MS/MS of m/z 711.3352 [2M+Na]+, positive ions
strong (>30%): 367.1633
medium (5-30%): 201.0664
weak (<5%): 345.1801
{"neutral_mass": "344.1736", "formula": "C19H24N2O4", "precursor_ion": "C38H48N4NaO8+", "smiles": "COc1ccccc1CC(C)CC(=O)N1CC(c2cc(CO)on2)C1", "instrument": "Bruker timsTOF Pro 2", "collision_energy": "stepped 20/40/60 eV", "ccs": "259.9"}
